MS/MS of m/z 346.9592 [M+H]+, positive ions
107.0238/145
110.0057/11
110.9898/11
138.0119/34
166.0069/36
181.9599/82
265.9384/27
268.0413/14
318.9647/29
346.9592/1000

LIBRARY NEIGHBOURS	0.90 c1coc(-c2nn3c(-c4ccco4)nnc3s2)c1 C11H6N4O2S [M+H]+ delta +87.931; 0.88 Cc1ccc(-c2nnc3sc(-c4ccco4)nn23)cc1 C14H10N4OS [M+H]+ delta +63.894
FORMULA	C13H7BrN4OS
GROUPS	benzene ring, furan, aryl bromide
SMILES	Brc1ccccc1-c1nnc2sc(-c3ccco3)nn12
NAME	3-(2-bromophenyl)-6-(2-furyl)[1,2,4]triazolo[3,4-b][1,3,4]thiadiazole
INSTRUMENT	Orbitrap ID-X
COLLISION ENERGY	20% (normalized)
